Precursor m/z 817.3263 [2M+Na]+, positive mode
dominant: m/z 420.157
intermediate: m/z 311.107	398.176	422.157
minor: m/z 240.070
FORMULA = C18H27N3O5S
INSTRUMENT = Bruker timsTOF Pro 2
COLLISION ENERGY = stepped 20/40/60 eV
CCS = 284.9
